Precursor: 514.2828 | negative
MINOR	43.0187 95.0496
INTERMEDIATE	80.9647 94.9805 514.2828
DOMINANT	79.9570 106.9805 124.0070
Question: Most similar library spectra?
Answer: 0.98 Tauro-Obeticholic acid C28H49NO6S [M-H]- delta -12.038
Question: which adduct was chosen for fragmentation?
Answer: [M-H]-
Question: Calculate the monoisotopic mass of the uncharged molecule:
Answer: 515.2917
Question: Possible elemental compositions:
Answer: C22H39ClFN9O2 (+0.3 ppm), C29H45Cl2F2N (+0.7 ppm), C19H39F6N5O4 (-1.1 ppm), C26H45NO7S (-3.1 ppm), C30H40ClF2N3 (+4.3 ppm); 72 CHNOPSFCl formulas within 5 ppm
Question: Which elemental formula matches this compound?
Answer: C26H45NO7S
Question: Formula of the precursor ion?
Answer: C26H44NO7S-
Question: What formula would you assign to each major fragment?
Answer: 124.0070 C2H6NO3S-, 106.9805 C2H3O3S-, 94.9805 CH3O3S-, 80.9647 HO3S-, 79.9570 O3S-, 43.0187 C2H3O-
Question: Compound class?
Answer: Lipids and lipid-like molecules > Steroids and steroid derivatives
Question: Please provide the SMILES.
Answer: CC(CCC(=O)NCCS(=O)(=O)O)C1CCC2C3C(O)CC4CC(O)CCC4(C)C3CC(O)C12C
Question: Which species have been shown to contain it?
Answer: Homo sapiens
Question: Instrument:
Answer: Orbitrap ID-X, MSn scans merged into one pseudo-MS2
Question: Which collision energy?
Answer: stepped or merged NCE 20/40/60/75
